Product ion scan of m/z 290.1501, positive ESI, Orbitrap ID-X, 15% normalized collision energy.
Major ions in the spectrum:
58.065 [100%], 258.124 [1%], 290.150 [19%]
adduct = [M+H]+
neutral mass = 289.1426
formula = C15H19N3O3
smiles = COC(=O)c1c(NC(=O)CN(C)C)c2ccccc2n1C
